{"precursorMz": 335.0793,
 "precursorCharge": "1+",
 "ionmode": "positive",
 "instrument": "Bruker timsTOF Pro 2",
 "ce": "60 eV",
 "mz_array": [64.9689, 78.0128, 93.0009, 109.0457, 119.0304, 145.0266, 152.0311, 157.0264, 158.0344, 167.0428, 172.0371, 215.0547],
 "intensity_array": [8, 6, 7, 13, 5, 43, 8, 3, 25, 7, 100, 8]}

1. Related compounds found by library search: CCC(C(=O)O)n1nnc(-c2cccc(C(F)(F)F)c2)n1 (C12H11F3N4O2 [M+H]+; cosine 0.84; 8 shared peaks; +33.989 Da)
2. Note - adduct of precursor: [M+H]+
3. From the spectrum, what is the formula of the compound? C12H13F3N4O2S
4. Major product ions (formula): 215.0547 C8H6F3N4+, 145.0266 C7H4F3+, 93.0009 C2H5O2S+, 64.9689 HO2S+
5. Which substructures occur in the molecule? sulfone; benzene ring; trifluoromethyl
6. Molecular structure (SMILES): CCS(=O)(=O)CCn1nnc(-c2cccc(C(F)(F)F)c2)n1
